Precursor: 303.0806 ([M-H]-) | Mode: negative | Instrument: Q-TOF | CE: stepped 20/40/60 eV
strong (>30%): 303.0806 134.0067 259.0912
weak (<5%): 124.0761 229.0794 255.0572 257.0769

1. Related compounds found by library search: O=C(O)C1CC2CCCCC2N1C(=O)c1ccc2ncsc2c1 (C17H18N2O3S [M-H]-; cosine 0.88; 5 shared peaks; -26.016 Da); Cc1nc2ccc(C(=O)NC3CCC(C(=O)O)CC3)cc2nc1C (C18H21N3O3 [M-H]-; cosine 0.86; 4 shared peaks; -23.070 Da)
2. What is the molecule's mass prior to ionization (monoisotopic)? 304.0882
3. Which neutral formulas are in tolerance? C15H16N2O3S (-0.9 ppm), C15H13F5O (-2.6 ppm), C16H17O4P (+4.7 ppm), C11H15F2N4O2P (-7.2 ppm); 58 CHNOPSFCl formulas within 10 ppm
4. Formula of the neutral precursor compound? C15H16N2O3S
5. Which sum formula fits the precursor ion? C15H15N2O3S-
6. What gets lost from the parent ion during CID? CO2 (carbon dioxide) to 259.0912
7. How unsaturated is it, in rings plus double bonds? 9
8. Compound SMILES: C1CN(C(=O)c2ccc3ncsc3c2)CCC1CC(=O)O
